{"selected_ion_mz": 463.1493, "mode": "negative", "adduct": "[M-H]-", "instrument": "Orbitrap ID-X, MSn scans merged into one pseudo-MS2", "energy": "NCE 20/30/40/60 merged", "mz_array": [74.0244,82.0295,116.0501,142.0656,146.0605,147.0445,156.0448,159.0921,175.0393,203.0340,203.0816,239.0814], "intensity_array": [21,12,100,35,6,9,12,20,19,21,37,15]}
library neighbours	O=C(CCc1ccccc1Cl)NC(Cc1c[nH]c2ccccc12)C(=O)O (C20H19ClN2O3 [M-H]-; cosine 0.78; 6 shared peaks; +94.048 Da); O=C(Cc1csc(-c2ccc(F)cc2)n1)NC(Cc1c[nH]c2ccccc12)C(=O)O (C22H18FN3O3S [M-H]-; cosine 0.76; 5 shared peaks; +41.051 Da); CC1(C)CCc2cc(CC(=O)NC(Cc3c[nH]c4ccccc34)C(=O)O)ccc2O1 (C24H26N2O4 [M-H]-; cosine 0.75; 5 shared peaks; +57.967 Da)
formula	C25H24N2O7
precursor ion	C25H23N2O7-
fragments	203.0816 C11H11N2O2-; 142.0656 C10H8N-; 116.0501 C8H6N-
smiles	COc1cc2oc(=O)c(CC(=O)NC(Cc3c[nH]c4ccccc34)C(=O)O)c(C)c2cc1OC
